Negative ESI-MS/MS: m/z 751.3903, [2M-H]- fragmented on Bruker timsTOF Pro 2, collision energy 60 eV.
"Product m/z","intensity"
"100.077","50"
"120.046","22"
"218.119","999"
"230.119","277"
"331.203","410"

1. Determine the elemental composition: C20H28N2O5
2. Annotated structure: C(=O)(NC(C(=O)O)c1ccc(OC)cc1)C1CCCN(C(=O)C(C)(C)C)C1
